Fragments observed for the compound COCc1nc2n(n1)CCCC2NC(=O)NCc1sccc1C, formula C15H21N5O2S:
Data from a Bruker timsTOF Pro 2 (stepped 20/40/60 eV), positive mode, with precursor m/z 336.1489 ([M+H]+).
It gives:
77.040;4
111.027;100 <C6H7S+>
134.072;3 <C7H8N3+>
136.088;4 <C7H10N3+>
151.098;13 <C7H11N4+>
166.098;17 <C8H12N3O+>
177.078;17 <C8H9N4O+>
183.125;32 <C8H15N4O+>
209.104;6 <C9H13N4O2+>
238.130;7 <C10H16N5O2+>
244.091;3
287.097;3 <C14H15N4OS+>
336.150;16 <C15H22N5O2S+>
Collision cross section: 177.2
